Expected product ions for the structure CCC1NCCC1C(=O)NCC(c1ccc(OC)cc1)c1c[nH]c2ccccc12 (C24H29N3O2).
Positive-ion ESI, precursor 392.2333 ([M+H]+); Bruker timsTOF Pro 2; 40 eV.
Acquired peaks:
Mz = [126.0917,218.1183,250.1230,219.1171,200.1076,150.0919,133.0649,121.0648,201.0914,98.0966,235.0996,190.1232,148.0763,69.0333,191.1067,176.0715,227.1179,86.0599]
I = [100,99,55,20,12,8,7,6,6,6,6,5,4,4,4,4,4,3]
Ion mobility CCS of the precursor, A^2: 202.4
